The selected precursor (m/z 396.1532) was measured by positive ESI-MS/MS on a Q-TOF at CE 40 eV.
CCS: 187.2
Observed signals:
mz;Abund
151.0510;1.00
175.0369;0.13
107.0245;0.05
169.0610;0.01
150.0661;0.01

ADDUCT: [M+H]+
NEUTRAL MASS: 395.1457
FORMULA: C19H20F3N3O3
SMILES: O=C(NCC1(c2cccc(OC(F)(F)F)c2)CCC1)c1cn2c(n1)COCC2
